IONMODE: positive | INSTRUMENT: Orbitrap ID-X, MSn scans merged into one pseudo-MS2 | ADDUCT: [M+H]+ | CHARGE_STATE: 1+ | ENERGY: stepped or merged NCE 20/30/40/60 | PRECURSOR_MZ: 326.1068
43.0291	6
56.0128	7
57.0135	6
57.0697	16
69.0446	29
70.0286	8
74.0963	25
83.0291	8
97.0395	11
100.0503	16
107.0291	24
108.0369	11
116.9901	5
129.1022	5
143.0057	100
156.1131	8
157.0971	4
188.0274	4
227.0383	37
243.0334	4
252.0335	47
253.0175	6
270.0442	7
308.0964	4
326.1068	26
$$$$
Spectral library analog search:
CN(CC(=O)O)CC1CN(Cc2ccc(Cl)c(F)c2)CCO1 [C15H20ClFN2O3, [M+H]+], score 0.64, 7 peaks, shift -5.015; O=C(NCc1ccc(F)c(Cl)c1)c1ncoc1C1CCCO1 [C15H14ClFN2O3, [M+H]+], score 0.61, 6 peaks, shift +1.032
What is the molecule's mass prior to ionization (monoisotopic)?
325.0993
Neutral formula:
C15H17ClFN3O2
Identify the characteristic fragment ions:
57.0697 = butyl cation
Which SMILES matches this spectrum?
CCCCNC(=O)Cc1noc(Cc2ccc(F)cc2Cl)n1
